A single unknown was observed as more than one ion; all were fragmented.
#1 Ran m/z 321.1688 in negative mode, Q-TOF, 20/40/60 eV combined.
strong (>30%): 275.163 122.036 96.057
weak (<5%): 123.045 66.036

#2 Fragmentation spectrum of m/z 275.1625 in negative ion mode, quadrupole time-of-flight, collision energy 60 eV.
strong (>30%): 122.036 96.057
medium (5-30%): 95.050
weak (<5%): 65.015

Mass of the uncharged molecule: 276.1706 from 321.1688 as [M+HCOO]-, 276.1698 from 275.1625 as [M-H]-.
Q: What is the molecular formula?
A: C13H20N6O
Q: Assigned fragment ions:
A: from the [M-H]- precursor, 122.036 C5H4N3O-, 96.057 C4H6N3-
Q: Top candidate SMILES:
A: CCC(C)n1ncc(NC(=O)Nc2cc(C)n[nH]2)c1C
